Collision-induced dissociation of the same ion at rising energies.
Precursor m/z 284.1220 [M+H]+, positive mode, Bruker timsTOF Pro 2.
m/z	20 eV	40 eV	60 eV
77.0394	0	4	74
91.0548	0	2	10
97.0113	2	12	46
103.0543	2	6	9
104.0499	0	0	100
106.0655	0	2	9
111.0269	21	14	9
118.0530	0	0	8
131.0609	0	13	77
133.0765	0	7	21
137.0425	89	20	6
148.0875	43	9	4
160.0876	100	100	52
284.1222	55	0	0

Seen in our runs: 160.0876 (C9H10N3+) tops the low-energy scan, 104.0499 (C7H6N+) tops the high-energy scan.
{"formula": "C16H17N3S", "name": "4,6-dimethyl-2-{4-methyl-4H,5H,6H,7H-thieno[3,2-c]pyridin-5-yl}pyridine-3-carbonitrile", "smiles": "Cc1cc(C)c(C#N)c(N2CCc3sccc3C2C)n1"}
